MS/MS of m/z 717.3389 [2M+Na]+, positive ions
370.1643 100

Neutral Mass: 347.1746
Formula: C20H21N5O
Precursor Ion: C40H42N10NaO2+
Instrument: Bruker timsTOF Pro 2
Collision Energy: 40 eV
Ccs: 275.0
